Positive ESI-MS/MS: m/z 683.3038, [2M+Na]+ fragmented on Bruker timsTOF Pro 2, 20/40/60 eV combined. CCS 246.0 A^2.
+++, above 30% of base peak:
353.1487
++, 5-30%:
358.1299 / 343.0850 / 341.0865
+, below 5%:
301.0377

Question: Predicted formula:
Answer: C18H22N2O4
Question: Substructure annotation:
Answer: carboxylic acid; amide; lactam; benzene ring
Question: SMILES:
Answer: O=C(CN1C(=O)CCc2ccccc21)NC1CCC(C(=O)O)CC1
